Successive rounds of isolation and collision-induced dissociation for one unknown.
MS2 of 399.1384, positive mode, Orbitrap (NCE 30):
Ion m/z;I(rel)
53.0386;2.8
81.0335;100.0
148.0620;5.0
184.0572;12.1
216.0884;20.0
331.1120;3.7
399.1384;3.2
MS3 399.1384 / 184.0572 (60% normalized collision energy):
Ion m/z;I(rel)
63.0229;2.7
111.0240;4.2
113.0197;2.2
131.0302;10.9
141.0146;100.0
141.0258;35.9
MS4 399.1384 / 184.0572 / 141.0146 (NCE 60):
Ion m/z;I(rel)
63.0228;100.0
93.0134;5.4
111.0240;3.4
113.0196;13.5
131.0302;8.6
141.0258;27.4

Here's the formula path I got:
C19H17F2N6O2+, minus C10H9N5O gives C9H8F2NO+, minus C2H5N gives C7H3F2O+
{"adduct": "[M+H]+", "formula": "C19H16F2N6O2", "smiles": "O=C(NCCn1ncc2c(NCc3ccco3)ncnc21)c1ccc(F)cc1F"}
